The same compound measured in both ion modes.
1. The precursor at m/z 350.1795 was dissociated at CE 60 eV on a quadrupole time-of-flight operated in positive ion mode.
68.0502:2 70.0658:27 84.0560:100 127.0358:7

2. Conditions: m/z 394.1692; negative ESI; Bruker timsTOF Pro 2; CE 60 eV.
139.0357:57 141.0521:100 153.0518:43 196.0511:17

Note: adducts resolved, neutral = 349.1722 from 350.1795 as [M+H]+; 349.1710 from 394.1692 as [M+HCOO]-.
1. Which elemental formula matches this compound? C17H21F2N5O
2. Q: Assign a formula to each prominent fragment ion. from the [M+H]+ precursor, 127.0358 C7H5F2+; 84.0560 C3H6N3+; 70.0658 C4H8N+
3. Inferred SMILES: CC(CNC(=O)N1CCCC1c1nncn1C)c1ccc(F)c(F)c1
